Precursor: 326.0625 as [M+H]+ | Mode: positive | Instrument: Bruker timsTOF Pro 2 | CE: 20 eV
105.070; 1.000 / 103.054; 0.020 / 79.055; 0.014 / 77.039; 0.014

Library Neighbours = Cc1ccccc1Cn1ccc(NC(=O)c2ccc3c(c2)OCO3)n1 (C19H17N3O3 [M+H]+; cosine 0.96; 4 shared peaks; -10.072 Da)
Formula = C15H16ClNO3S
Smiles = COc1ccc(Cl)cc1S(=O)(=O)NCCc1ccccc1
